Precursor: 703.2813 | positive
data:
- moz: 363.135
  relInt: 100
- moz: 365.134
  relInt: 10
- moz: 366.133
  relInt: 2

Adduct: [2M+Na]+
Neutral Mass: 340.1457
Formula: C16H24N2O4S
Instrument: Bruker timsTOF Pro 2
Collision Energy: 20/40/60 eV combined
Ccs: 259.3
